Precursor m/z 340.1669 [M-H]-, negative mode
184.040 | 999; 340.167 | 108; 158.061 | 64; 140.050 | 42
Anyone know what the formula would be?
C19H23N3O3
Assign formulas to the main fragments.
184.040 C11H6NO2-, 158.061 C10H8NO-, 140.050 C10H6N-
Does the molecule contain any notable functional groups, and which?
amide, lactam, benzene ring, pyridine, piperazine
SMILES:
CC(C)CC1C(=O)NCCN1C(=O)Cc1cc2ccccc2c(=O)[nH]1
Instrument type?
Bruker timsTOF Pro 2
Energy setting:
20/40/60 eV combined
CCS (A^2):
190.9
